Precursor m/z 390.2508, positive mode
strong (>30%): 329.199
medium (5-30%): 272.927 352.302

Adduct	[M+NH4]+
Neutral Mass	372.2161
Candidate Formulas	C13H34ClN6O2P (+0.1 ppm), C20H28N4O3 (+2.2 ppm), C15H34F2N4S2 (-6.2 ppm); 50 CHNOPSFCl formulas within 10 ppm
Formula	C20H28N4O3
Fragments	329.199 C18H25N4O2+
Groups	secondary amine, tertiary amine, benzene ring, morpholine, pyrazole
Smiles	CN1CCOC(CNCc2cn(C)nc2-c2ccc3c(c2)OCCCO3)C1
Instrument	Bruker timsTOF Pro 2
Collision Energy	20 eV
Ccs	197.7
